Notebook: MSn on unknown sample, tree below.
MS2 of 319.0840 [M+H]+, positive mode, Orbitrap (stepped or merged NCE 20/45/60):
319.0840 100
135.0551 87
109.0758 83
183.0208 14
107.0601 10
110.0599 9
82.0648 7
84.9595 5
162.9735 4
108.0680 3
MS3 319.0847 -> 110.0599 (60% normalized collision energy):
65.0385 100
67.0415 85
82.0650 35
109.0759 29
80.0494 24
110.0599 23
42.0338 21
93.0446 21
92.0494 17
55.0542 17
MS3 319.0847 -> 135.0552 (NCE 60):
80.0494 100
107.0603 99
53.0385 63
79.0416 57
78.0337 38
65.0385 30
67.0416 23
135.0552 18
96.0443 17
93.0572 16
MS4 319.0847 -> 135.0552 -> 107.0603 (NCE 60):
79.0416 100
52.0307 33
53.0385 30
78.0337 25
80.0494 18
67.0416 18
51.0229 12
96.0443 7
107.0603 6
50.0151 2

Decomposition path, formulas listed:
C16H16ClN2O3+ -(C9H9ClO2)-> C7H7N2O+ -(CO)-> C6H7N2+
formula	C16H15ClN2O3
smiles	Cc1ccncc1NC(=O)Cc1cc(Cl)c2c(c1)OCCO2
